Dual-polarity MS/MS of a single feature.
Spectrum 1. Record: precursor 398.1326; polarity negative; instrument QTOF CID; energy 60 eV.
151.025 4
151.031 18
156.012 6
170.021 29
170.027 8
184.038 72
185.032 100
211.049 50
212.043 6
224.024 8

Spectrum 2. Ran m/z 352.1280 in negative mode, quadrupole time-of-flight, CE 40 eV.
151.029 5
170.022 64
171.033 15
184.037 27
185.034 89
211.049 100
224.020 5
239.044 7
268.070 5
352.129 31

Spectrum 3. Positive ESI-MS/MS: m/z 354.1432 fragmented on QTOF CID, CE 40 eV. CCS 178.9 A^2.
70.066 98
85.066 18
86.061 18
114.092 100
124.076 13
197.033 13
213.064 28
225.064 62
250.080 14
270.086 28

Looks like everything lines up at 353.1344 from 398.1326 as [M+HCOO]-; 353.1353 from 352.1280 as [M-H]-; 353.1359 from 354.1432 as [M+H]+ neutral.
Formula: C17H18F3N3O2
Fragments: from the [M-H]- precursor, 239.044 C11H6F3N2O-, 211.049 C10H6F3N2-, 185.034 C8H4F3N2-, 184.037 C9H5F3N-, 170.022 C8H3F3N-
Smiles: N#Cc1ccc(NC2CCN(C3CCOCC3)C2=O)cc1C(F)(F)F
